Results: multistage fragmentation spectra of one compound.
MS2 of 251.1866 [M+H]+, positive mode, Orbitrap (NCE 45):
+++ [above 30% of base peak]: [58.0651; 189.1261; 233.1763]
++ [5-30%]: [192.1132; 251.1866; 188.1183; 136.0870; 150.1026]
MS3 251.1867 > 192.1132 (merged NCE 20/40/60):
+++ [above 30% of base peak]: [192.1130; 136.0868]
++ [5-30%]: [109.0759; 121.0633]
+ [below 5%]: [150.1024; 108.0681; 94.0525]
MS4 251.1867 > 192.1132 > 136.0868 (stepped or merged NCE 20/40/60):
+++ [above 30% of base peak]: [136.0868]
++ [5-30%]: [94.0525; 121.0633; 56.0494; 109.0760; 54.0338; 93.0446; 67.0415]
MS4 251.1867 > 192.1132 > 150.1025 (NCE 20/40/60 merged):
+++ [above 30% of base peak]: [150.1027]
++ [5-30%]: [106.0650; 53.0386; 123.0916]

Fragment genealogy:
C13H23N4O+ -(C3H9N)-> C10H14N3O+ -(C3H4O)-> C7H10N3+
C13H23N4O+ -(C3H9N)-> C10H14N3O+ -(C2H2O)-> C8H12N3+
Candidate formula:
C13H22N4O
What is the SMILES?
CCc1cc(N2CCC(O)(CN(C)C)C2)ncn1
